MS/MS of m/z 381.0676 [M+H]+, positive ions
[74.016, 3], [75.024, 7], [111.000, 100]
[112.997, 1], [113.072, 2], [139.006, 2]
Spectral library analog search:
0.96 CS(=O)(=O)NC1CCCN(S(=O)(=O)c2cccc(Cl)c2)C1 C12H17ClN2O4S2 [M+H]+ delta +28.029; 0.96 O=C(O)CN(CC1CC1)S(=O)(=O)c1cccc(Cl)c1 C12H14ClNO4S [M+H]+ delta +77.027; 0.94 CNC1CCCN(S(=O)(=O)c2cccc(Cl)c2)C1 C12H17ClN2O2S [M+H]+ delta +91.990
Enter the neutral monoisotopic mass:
380.0598
Composition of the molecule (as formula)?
C17H17ClN2O4S
Which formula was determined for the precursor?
C17H18ClN2O4S+
Output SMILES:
C1CN(S(=O)(=O)c2cccc(Cl)c2)CCN1C(=O)Oc1ccccc1
Common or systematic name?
phenyl 4-(3-chlorobenzenesulfonyl)piperazine-1-carboxylate
Which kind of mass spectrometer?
Bruker timsTOF Pro 2
Collision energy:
60 eV
Collision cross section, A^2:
187.1
